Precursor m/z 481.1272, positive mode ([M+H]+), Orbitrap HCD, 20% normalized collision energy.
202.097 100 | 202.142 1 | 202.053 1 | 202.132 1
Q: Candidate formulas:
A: C22H23ClF2N4O2S (+0.2 ppm), C14H26F6N2O5S2 (+2.5 ppm), C15H27Cl2F5N2O5 (-3.7 ppm), C21H26FN4O2PS2 (-4.1 ppm); 210 CHNOPSFCl formulas within 5 ppm
Q: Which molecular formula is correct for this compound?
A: C22H23ClF2N4O2S
Q: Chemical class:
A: Organoheterocyclic compounds > Pyridines and derivatives > Pyrazolylpyridines
Q: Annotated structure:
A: Cc1nn(-c2ncccc2CO)cc1CN1CCC2(CC1)OCC(F)(F)c1cc(Cl)sc12
